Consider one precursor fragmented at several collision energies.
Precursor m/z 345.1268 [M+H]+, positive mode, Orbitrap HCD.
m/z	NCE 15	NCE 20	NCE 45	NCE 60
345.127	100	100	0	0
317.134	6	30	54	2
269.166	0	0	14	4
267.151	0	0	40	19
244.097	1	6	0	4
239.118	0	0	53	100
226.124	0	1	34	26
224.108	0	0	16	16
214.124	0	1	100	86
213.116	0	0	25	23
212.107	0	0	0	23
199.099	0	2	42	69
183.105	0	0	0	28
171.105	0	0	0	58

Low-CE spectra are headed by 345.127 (C18H21N2O3S+); high-CE spectra are headed by 239.118 (C15H15N2O+).
For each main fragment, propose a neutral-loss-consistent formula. 317.134 C17H21N2O2S+, 269.166 C17H21N2O+, 267.151 C17H19N2O+, 239.118 C15H15N2O+, 199.099 C13H13NO+, 171.105 C12H13N+
Molecular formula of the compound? C18H20N2O3S
Please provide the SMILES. COc1ccc2nc(C3CC3)cc(C(=O)N3CC[S+]([O-])CC3)c2c1
